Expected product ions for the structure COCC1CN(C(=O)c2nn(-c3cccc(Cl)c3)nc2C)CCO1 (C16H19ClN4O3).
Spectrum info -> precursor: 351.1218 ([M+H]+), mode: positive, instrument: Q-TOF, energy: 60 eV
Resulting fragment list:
m/z 98.9999: 33;
m/z 110.9999: 85 "C6H4Cl+";
m/z 115.0293: 32;
m/z 116.0369: 19;
m/z 122.9999: 19;
m/z 123.9952: 30;
m/z 137.0152: 17;
m/z 151.0061: 100;
m/z 220.0276: 63 "C10H7ClN3O+"
